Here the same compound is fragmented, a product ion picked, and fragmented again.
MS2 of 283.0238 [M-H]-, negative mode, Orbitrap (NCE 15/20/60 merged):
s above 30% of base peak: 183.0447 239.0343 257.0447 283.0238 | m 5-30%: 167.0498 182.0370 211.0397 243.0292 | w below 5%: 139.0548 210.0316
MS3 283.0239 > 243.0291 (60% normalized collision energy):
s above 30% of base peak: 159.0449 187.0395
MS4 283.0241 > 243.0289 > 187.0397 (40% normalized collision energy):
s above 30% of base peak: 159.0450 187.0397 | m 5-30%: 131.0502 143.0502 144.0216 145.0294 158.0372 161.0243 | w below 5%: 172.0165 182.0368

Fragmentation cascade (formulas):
C15H7O6- -(C2O)-> C13H7O5- -(C2O2)-> C11H7O3-
formula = C15H8O6
class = Benzenoids > Anthracenes > Anthracenecarboxylic acids and derivatives
np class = Polyketides > Polycyclic aromatic polyketides > Anthraquinones and anthrones
smiles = O=C(O)c1cc(O)c2c(c1)C(=O)c1cccc(O)c1C2=O
name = Rhein
